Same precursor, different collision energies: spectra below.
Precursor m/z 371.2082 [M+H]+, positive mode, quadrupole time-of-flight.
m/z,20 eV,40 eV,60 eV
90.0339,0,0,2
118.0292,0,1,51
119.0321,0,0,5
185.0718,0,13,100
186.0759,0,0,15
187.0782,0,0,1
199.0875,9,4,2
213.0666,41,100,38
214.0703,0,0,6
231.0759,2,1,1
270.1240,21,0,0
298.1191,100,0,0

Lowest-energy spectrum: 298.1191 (C16H16N3O3+) on top. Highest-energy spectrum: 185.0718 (C11H9N2O+) on top.
- Formula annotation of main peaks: 298.1191 C16H16N3O3+, 270.1240 C15H16N3O2+, 213.0666 C12H9N2O2+, 185.0718 C11H9N2O+
- Neutral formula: C20H26N4O3
- What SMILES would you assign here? CCN(CC(=O)NC(C)(C)C)C(=O)c1ccc2c(=O)n3c(nc2c1)CCC3
